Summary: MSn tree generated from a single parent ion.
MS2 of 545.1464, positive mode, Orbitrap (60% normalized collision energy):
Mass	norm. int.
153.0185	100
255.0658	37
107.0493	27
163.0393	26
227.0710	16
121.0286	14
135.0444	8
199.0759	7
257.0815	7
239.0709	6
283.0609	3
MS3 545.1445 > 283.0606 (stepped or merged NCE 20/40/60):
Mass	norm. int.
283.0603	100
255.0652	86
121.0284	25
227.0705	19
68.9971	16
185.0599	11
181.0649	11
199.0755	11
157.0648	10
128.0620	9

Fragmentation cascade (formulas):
C30H25O10+ -(C14H14O5)-> C16H11O5+
Name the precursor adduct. [M+H]+. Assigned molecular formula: C30H24O10. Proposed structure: O=C1c2c(O)cc(O)cc2OC(c2ccc(O)cc2)C1c1c(O)cc(O)c2c1OC(c1ccc(O)cc1)C(O)C2.
